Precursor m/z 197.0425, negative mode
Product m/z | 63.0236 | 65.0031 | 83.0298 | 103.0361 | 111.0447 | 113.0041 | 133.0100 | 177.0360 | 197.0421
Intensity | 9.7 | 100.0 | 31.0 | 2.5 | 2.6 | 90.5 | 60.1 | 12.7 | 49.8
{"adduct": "[M-H]-", "candidate_formulas": "C5H14N2O2S2 (+0.5 ppm), C13H10S (-2.8 ppm), C7H9F3O3 (-3.0 ppm); 4 CHNOPSFCl formulas within 5 ppm", "formula": "C7H9F3O3", "rdbe": "2", "smiles": "CC1OCC(C(F)(F)F)C1C(=O)O", "instrument": "Orbitrap ID-X, MSn scans merged into one pseudo-MS2", "collision_energy": "NCE 20/30/40/60 merged"}
